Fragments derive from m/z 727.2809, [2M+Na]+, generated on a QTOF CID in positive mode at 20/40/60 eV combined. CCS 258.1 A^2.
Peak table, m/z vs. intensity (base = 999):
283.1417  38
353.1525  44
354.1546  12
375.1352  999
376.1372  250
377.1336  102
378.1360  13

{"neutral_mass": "352.1457", "formula": "C17H24N2O4S", "precursor_ion": "C34H48N4NaO8S2+", "smiles": "C1CN(CC(=O)N2CCCC2Cc2ccccc2OC)S(=O)(=O)C1"}
